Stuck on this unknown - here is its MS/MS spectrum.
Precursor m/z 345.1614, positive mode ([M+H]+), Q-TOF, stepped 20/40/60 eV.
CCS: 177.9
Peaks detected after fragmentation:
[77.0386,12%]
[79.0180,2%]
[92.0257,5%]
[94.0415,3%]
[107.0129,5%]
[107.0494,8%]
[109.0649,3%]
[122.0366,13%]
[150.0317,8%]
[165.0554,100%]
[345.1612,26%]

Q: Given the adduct [M+H]+, what is the neutral mass? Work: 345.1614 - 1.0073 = 344.1541 Da.
formula_candidates=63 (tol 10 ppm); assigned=C19H21FN2O3; error=+1.5 ppm; rdbe=10
Main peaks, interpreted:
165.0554 C9H9O3+, loss of C10H13FN2
122.0366 C7H6O2+, loss of C12H16FN2O
107.0494 C7H7O+, loss of C12H15FN2O2
92.0257 C6H4O+, loss of C13H18FN2O2
77.0386 C6H5+, loss of C13H17FN2O3; phenyl
Proposed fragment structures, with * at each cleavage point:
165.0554 *C(=O)c1cc(OC)ccc1OC
All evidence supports C19H21FN2O3 with the connectivity COc1ccc(OC)c(C(=O)Nc2c(F)cccc2N2CCCC2)c1.
